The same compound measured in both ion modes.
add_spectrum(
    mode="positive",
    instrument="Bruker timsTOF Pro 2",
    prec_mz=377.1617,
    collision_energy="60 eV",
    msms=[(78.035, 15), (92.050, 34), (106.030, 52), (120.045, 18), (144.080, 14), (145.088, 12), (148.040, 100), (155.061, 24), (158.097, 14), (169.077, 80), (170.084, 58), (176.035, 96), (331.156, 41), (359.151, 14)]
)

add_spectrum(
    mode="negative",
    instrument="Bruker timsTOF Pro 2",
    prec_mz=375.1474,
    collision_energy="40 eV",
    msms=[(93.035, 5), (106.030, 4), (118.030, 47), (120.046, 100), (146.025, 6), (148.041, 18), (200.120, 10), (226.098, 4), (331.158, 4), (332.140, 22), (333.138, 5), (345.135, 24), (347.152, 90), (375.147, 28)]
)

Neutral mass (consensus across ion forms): 376.1544 from 377.1617 as [M+H]+, 376.1547 from 375.1474 as [M-H]-
{"formula": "C21H20N4O3", "fragments": "from the [M+H]+ precursor, 176.035 C9H6NO3+, 170.084 C11H10N2+, 169.077 C11H9N2+, 148.040 C8H6NO2+, 106.030 C6H4NO+", "smiles": "Cc1cc(C)cc(-n2nc(NC(=O)c3ccc4c(c3)NC(=O)CO4)cc2C)c1"}
